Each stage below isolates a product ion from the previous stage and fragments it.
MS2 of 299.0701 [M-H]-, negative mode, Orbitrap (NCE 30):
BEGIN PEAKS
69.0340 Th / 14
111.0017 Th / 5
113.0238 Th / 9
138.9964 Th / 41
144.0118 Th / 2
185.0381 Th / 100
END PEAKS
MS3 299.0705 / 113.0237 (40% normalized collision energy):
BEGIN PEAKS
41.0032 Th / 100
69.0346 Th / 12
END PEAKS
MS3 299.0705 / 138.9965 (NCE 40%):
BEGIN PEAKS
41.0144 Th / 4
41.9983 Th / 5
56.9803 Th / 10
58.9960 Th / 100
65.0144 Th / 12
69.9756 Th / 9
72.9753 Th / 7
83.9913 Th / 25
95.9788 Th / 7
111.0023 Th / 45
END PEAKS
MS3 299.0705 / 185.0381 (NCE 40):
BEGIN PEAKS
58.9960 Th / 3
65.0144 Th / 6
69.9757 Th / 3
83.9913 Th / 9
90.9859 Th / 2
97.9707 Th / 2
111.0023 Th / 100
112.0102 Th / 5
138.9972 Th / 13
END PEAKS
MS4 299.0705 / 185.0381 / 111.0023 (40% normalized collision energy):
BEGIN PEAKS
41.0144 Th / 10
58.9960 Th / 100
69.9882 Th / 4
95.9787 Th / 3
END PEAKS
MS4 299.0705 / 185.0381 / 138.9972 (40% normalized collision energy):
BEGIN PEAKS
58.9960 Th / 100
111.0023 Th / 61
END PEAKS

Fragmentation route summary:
C12H15N2O5S-, minus C7H10N2O2S gives C5H5O3-
C12H15N2O5S-, minus C7H12O4 gives C5H3N2OS-
C12H15N2O5S-, minus C5H6O3 gives C7H9N2O2S-, minus C3H6O2 gives C4H3N2S-
C12H15N2O5S-, minus C5H6O3 gives C7H9N2O2S-, minus C2H6O gives C5H3N2OS-
FORMULA	C12H16N2O5S
SMILES	CCOC(=O)c1sc(NC(=O)CCCC(=O)O)nc1C
